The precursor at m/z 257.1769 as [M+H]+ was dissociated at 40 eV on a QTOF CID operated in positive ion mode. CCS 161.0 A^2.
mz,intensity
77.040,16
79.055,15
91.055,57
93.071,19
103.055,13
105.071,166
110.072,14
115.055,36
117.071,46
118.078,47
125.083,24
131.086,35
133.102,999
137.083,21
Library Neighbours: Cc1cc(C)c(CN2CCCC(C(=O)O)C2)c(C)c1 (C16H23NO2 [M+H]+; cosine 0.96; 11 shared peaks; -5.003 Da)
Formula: C15H20N4
Fragments: 133.102 C10H13+; 105.071 C8H9+; 91.055 C7H7+
Diagnostic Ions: 91.055 = benzyl/tropylium
Smiles: Cc1cc(C)c(CNc2nnc(C)c(C)n2)c(C)c1
